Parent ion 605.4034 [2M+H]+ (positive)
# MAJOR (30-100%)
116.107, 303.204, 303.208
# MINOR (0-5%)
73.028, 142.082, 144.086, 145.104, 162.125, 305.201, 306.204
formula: C18H26N2O2
precursor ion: C36H53N4O4+
fragments: 303.208 C18H27N2O2+; 116.107 C6H14NO+
smiles: O=C(NC1CCC(c2ccccc2)C1)N1CCCC(CO)C1
name: (3R)-3-(hydroxymethyl)-N-[(1RS,3SR)-3-phenylcyclopentyl]piperidine-1-carboxamide
instrument: Bruker timsTOF Pro 2
collision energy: 40 eV
ccs: 248.4
